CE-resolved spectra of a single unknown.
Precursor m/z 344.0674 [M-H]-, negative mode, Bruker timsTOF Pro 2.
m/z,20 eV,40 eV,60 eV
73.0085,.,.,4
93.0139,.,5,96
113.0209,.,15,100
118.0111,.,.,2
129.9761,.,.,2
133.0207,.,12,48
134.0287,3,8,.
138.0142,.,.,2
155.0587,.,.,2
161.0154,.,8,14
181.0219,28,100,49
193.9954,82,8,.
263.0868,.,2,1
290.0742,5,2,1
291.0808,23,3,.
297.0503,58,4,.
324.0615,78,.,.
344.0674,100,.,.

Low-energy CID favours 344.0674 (C17H12F2N3OS-), whereas high-energy CID favours 113.0209 (C6H3F2-).
Dominant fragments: 324.0615 C17H11FN3OS-, 297.0503 C16H10FN2OS-, 113.0209 C6H3F2-, 93.0139 C6H2F-
What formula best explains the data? C17H13F2N3OS
Putative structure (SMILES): Cc1ccc(-c2nnc(NC(=O)c3ccc(F)cc3F)s2)c(C)c1
